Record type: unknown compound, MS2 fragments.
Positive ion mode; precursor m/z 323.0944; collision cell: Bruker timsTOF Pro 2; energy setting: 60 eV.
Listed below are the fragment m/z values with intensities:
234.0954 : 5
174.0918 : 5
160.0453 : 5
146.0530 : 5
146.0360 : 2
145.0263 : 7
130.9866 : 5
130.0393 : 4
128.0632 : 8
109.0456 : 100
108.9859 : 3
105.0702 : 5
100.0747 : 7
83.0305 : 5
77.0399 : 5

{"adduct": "[M+H-NH3]+", "formula": "C17H14FN5O2", "rdbe": "13", "groups": "amide; benzene ring; pyrazole; pyrimidine; aryl fluoride", "smiles": "NC(=O)c1cnn2c(C(=O)N3CCC3c3ccccc3F)ccnc12"}
